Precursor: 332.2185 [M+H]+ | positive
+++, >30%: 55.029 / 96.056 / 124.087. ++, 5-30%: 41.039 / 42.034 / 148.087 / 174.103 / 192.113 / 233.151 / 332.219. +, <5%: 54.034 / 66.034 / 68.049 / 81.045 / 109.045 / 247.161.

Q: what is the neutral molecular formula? C16H25N7O. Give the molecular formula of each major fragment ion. 192.113 C10H14N3O+; 148.087 C8H10N3+; 124.087 C6H10N3+; 96.056 C4H6N3+; 42.034 C2H4N+. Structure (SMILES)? CCn1nc(C)c(CNCC2CCC(c3nc(C4CC4)n[nH]3)O2)n1. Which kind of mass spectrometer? Orbitrap ID-X, MSn scans merged into one pseudo-MS2. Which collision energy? merged NCE 20/30/40/60.
